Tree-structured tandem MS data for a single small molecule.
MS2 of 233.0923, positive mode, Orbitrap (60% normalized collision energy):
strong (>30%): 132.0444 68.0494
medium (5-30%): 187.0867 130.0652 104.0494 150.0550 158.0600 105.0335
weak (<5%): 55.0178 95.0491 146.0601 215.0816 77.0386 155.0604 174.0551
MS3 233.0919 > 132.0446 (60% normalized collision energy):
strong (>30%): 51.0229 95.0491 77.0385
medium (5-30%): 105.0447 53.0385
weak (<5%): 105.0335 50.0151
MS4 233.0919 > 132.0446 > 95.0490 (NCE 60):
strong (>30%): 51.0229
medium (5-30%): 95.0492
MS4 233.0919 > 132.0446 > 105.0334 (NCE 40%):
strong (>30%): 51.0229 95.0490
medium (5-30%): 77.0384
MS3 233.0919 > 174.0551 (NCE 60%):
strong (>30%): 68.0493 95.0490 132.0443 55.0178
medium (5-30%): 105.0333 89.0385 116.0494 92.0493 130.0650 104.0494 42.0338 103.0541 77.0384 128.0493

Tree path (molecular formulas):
C12H13N2O3+ -(C2H5NO)-> C10H8NO2+
{"adduct": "[M+H]+", "formula": "C12H12N2O3", "smiles": "Cn1c(CCC(=O)O)nc2ccccc2c1=O", "name": "3-(3-methyl-4-oxo-3,4-dihydroquinazolin-2-yl)propanoic acid"}
